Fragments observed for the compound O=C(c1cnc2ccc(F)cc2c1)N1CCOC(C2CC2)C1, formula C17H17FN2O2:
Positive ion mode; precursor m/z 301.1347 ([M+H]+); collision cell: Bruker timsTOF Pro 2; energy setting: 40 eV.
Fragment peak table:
(146.041 29%) [C9H5FN+], (148.057 25%) [C9H7FN+], (164.052 3%), (176.051 100%) [C10H7FNO+]
